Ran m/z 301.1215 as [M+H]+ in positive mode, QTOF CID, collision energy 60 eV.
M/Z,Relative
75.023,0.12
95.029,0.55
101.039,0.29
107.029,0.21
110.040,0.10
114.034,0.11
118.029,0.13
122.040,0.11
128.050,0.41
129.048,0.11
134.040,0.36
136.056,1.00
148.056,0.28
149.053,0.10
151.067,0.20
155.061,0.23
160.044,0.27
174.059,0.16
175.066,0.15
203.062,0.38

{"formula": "C14H13FN6O", "smiles": "N(C(=O)c1cnn(-c2ccccc2F)c1C)c1nncn1C"}
